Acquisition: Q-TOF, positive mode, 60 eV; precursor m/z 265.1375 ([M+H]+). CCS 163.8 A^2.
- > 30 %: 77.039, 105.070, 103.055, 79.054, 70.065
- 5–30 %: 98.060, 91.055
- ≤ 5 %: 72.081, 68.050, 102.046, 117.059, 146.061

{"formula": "C14H20N2OS", "smiles": "CSCc1cccc(CNC(=O)N2CCCC2)c1"}
